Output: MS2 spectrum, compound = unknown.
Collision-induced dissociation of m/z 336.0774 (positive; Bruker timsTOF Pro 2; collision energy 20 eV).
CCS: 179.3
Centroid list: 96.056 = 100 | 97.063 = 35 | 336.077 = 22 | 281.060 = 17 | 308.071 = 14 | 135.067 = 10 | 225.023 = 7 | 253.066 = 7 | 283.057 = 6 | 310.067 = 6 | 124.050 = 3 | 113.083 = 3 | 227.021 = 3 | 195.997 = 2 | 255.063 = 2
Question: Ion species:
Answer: [M+H]+
Question: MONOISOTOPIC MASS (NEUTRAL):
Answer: 335.0698
Question: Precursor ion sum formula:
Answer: C13H12ClFN7O+
Question: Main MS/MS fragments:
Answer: 124.050 C5H6N3O+; 113.083 C4H9N4+; 96.056 C4H6N3+
Question: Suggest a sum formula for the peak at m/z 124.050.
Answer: C5H6N3O+
Question: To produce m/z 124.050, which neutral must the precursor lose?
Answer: C8H6ClFN4
Question: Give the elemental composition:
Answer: C13H11ClFN7O
Question: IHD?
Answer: 11
Question: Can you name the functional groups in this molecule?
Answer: amide, benzene ring, aryl fluoride, aryl chloride
Question: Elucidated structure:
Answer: Cn1ncnc1CNC(=O)c1cn(-c2cccc(Cl)c2F)nn1
